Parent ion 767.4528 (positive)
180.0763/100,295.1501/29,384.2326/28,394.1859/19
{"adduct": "[2M+H]+", "neutral_mass": "383.2209", "formula": "C22H29N3O3", "smiles": "CCN1CCc2nc3ccccc3c(C(=O)NCC3(OC)CCOCC3)c2C1", "name": "2-ethyl-N-[(4-methoxyoxan-4-yl)methyl]-1H,2H,3H,4H-benzo[b]1,6-naphthyridine-10-carboxamide", "instrument": "Bruker timsTOF Pro 2", "collision_energy": "60 eV", "ccs": "266.5"}
